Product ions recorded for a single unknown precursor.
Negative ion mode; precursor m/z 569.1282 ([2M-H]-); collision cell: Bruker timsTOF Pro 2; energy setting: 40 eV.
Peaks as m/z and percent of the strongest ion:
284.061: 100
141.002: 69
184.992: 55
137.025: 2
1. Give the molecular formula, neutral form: C12H15NO5S
2. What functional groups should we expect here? carboxylic acid; alcohol; sulfonamide; benzene ring
3. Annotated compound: 4-[(3-ethyl-3-hydroxyazetidin-1-yl)sulfonyl]benzoic acid
4. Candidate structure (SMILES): CCC1(O)CN(S(=O)(=O)c2ccc(C(=O)O)cc2)C1
